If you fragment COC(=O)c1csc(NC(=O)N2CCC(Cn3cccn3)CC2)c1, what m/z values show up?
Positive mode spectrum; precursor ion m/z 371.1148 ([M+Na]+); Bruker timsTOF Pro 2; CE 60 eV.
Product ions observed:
over 30%: 98.097. 5 to 30%: 84.082, 96.082, 110.096, 120.058, 129.139, 158.963.
Ion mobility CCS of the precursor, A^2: 168.7
